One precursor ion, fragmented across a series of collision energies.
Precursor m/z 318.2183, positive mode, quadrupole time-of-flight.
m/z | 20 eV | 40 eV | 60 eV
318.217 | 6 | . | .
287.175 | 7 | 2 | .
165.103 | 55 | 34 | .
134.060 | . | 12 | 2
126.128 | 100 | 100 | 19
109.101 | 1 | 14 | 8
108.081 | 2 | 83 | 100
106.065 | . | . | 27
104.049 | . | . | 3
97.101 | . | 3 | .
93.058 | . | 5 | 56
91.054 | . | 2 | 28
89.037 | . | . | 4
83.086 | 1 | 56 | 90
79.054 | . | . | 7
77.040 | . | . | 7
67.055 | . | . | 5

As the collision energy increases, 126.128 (C8H16N+) gives way to 108.081 (C7H10N+) as the dominant ion.
Question: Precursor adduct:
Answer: [M+H]+
Question: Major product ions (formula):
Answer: 165.103 C9H13N2O+, 134.060 C8H8NO+, 126.128 C8H16N+, 109.101 C8H13+, 108.081 C7H10N+, 106.065 C7H8N+, 93.058 C6H7N+, 91.054 C7H7+
Question: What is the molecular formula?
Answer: C18H27N3O2
Question: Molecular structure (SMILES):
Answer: CNC(=O)c1ccc(C)c(NC(=O)C(N)CC2CCCCC2)c1
Question: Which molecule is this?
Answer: 3-(2-amino-3-cyclohexylpropanamido)-N,4-dimethylbenzamide
